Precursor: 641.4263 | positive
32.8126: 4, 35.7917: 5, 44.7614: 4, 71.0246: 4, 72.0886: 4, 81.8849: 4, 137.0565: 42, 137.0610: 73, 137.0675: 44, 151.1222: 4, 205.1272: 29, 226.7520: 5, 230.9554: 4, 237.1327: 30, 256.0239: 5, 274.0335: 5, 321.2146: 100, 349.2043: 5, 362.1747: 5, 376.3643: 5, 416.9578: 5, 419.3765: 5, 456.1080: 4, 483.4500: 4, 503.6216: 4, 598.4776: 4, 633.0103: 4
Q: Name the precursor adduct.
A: [2M+H]+
Q: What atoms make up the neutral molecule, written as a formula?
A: C18H28N2O3
Q: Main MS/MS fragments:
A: 137.0610 C8H9O2+
Q: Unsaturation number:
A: 6
Q: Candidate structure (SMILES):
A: COc1cc(CNC(=O)CC(C)(C)N)ccc1OC1CCCC1
Q: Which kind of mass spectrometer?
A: Bruker timsTOF Pro 2
Q: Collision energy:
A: 20/40/60 eV combined
Q: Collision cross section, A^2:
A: 263.7
